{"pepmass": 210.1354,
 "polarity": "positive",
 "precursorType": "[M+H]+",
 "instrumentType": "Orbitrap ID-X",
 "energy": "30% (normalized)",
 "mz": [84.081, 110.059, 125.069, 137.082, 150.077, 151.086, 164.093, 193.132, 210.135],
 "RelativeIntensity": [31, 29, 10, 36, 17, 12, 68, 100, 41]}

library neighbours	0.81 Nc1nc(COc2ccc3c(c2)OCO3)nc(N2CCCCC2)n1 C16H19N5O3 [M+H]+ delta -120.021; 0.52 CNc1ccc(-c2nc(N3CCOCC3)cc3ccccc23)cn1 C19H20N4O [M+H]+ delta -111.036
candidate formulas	C9H15N5O (+2.2 ppm), C6H16FN5O2 (-3.2 ppm)
formula	C9H15N5O
fragments	193.132 C9H15N5+, 164.093 C7H10N5+, 150.077 C6H8N5+, 137.082 C6H9N4+, 125.069 C4H7N5+, 110.059 C4H6N4+, 84.081 C5H10N+
